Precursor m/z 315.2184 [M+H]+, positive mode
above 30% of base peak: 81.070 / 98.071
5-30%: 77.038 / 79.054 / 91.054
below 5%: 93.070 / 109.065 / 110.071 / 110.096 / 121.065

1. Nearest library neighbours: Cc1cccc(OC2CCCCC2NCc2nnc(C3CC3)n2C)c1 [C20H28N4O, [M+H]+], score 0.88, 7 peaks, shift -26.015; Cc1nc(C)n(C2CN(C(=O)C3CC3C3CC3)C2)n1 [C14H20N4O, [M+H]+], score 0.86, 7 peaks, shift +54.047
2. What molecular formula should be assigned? C18H26N4O
3. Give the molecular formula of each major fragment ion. 98.071 C4H8N3+, 81.070 C6H9+, 79.054 C6H7+
4. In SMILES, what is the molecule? Cc1cccc(OC2CCCCC2NCc2nnc(C)n2C)c1
5. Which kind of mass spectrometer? Bruker timsTOF Pro 2
6. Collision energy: 60 eV
7. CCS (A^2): 177.9
